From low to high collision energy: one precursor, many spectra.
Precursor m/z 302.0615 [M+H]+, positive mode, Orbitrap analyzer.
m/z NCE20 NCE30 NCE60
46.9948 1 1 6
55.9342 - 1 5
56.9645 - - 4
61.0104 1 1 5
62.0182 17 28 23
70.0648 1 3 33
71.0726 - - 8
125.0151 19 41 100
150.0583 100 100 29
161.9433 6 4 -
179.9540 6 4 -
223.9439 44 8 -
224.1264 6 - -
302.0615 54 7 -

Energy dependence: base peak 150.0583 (C5H12NO2S+) at low CE -> 125.0151 (C7H6Cl+) at high CE.
{"fragments": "150.0583 C5H12NO2S+, 125.0151 C7H6Cl+, 70.0648 C4H8N+", "formula": "C13H16ClNO3S", "smiles": "CS(=O)(=O)C1CCN(C(=O)Cc2ccccc2Cl)C1"}
